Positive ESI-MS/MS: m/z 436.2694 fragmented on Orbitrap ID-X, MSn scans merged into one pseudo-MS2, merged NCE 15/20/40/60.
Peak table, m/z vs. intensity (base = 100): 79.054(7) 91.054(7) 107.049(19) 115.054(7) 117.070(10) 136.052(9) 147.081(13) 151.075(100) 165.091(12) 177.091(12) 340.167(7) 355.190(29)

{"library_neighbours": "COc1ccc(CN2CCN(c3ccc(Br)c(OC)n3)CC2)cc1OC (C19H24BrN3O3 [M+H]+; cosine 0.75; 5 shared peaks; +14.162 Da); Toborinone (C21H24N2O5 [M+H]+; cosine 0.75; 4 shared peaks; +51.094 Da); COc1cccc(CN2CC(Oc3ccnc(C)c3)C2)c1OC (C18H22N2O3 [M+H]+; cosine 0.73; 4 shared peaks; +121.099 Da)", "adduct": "[M+NH4]+", "formula": "C24H34O6", "fragments": "355.190 C22H27O4+; 151.075 C9H11O2+; 107.049 C7H7O+", "class": "Lignans, neolignans and related compounds > Dibenzylbutane lignans", "np_class": "Shikimates and Phenylpropanoids / Lignans / Dibenzylbutane lignans", "smiles": "COCC(Cc1ccc(OC)c(OC)c1)C(COC)Cc1ccc(OC)c(OC)c1", "name": "Phyllanthin", "main_genus": "Phyllanthus"}
